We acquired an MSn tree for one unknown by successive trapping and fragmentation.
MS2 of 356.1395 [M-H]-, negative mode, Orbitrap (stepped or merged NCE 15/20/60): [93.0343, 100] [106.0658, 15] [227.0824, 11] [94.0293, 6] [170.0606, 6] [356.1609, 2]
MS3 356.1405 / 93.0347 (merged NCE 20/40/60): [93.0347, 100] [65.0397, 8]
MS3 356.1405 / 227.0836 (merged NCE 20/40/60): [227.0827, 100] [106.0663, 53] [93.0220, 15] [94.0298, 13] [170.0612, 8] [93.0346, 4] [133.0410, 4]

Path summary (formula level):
C22H18N3O2-, minus C16H13N3O gives C6H5O-
C22H18N3O2-, minus C9H7N gives C13H11N2O2-
Question: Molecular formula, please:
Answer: C22H19N3O2
Question: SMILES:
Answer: CN(Cc1cc2ccccc2[nH]1)C(=O)c1cnccc1Oc1ccccc1
